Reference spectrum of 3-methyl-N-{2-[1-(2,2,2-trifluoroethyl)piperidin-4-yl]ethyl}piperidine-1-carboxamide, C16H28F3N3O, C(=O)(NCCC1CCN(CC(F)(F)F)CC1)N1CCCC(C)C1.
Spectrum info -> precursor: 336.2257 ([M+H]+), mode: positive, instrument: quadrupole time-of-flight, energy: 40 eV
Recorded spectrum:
81.0707: 3 C6H9+
83.0863: 34 C6H11+
84.0824: 19 C5H10N+
98.0972: 20 C6H12N+
100.1127: 37 C6H14N+
112.0375: 11 C3H5F3N+
126.0533: 3 C4H7F3N+
126.0919: 100 C7H12NO+
138.0529: 5 C5H7F3N+
166.0845: 4 C7H11F3N+
194.1156: 27 C9H15F3N+
237.1220: 68 C10H16F3N2O+
